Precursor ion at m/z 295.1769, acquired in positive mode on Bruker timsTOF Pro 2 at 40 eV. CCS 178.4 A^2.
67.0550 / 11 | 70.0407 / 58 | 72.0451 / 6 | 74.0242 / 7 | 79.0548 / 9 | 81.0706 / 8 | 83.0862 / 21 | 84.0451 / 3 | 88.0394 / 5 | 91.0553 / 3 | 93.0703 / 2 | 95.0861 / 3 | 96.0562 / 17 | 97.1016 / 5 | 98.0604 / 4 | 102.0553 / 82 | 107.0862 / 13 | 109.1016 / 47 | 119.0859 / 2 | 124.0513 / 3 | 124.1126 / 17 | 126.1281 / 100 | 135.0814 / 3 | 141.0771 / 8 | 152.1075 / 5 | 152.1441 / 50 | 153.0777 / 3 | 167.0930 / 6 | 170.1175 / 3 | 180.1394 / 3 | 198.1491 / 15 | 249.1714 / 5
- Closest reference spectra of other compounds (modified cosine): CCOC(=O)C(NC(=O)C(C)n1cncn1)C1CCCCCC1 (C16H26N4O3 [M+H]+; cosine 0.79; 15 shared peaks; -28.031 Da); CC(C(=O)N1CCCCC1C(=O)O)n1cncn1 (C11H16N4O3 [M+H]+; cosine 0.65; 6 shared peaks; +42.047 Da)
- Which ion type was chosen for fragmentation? [M+H]+
- Write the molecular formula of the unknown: C14H22N4O3
- Key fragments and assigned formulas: 126.1281 C8H16N+, 102.0553 C4H8NO2+, 70.0407 C2H4N3+
- Predicted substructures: carboxylic acid, amide
- Which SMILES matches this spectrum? c1ncnn1C(C)C(=O)NC(CC1CCCCC1)C(=O)O
